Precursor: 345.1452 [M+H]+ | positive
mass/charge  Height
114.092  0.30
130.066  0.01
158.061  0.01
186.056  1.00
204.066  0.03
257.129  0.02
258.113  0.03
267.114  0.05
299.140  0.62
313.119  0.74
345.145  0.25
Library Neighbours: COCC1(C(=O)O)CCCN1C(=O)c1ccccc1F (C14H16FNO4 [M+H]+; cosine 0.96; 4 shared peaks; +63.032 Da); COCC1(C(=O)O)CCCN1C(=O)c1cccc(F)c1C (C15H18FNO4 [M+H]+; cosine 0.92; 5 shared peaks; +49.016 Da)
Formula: C18H20N2O5
Fragments: 313.119 C17H17N2O4+; 299.140 C17H19N2O3+; 267.114 C16H15N2O2+; 204.066 C11H10NO3+; 186.056 C11H8NO2+; 114.092 C6H12NO+
Smiles: COCC1(C(=O)O)CCCN1C(=O)c1nc(C)oc1-c1ccccc1
Instrument: Bruker timsTOF Pro 2
Collision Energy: 20 eV
Ccs: 178.9
